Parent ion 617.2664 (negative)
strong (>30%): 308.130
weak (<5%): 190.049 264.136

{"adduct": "[2M-H]-", "neutral_mass": "309.1365", "formula": "C19H19NO3", "fragments": "308.130 C19H18NO3-", "smiles": "O=C(O)CCc1ccc(NC(=O)C2(c3ccccc3)CC2)cc1", "instrument": "Bruker timsTOF Pro 2", "collision_energy": "40 eV", "ccs": "244.4"}
